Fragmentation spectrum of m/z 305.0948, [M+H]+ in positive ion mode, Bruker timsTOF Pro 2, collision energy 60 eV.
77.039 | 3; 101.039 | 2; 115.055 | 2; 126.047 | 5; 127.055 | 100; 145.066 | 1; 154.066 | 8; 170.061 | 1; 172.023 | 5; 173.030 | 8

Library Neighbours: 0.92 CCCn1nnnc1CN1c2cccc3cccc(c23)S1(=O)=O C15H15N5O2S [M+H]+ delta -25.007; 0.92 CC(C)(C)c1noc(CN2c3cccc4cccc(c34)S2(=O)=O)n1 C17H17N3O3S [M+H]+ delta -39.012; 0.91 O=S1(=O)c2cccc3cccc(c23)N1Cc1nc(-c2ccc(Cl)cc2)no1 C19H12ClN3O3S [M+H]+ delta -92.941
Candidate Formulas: C15H16N2O3S (-2.1 ppm), C17H17ClO3 (+3.0 ppm), C9H21ClN2O5S (+5.1 ppm), C15H14ClFN4 (-5.2 ppm), C16H14F2N2S (+9.7 ppm); 57 CHNOPSFCl formulas within 10 ppm
Formula: C15H16N2O3S
Groups: amide; aniline nitrogen; sulfonamide; benzene ring
Smiles: CC(C)NC(=O)CN1c2cccc3cccc(c23)S1(=O)=O
